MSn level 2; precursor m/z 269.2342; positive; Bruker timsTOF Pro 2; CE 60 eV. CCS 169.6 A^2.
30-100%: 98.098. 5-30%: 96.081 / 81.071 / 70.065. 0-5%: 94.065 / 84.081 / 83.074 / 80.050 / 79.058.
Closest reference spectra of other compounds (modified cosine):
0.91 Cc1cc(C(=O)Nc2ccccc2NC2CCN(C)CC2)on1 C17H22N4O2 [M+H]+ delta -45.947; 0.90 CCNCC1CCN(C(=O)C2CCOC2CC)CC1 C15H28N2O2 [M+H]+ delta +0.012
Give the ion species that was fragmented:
[M+H]+
Formula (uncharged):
C14H28N4O
Label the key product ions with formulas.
98.098 C6H12N+, 96.081 C6H10N+, 81.071 C6H9+, 70.065 C4H8N+
Interpret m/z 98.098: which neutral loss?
C8H17N3O
RDB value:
3
SMILES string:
CN(CC1CCCN1C)C(=O)NC1CCC(CN)C1
